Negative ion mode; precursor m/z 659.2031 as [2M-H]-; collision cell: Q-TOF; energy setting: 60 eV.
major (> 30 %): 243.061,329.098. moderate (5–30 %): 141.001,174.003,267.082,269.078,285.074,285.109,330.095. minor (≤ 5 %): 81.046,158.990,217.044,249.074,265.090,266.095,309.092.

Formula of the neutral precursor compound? C14H19FN2O4S. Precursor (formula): C28H37F2N4O8S2-. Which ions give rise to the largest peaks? 329.098 C14H18FN2O4S-, 243.061 C10H12FN2O2S-, 217.044 C11H9N2OS-, 174.003 C6H5FNO2S-, 141.001 C6H5O2S-. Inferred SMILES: O=C(O)CCCN1CCN(S(=O)(=O)c2ccccc2F)CC1. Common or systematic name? 4-[4-(2-fluorobenzenesulfonyl)piperazin-1-yl]butanoic acid.
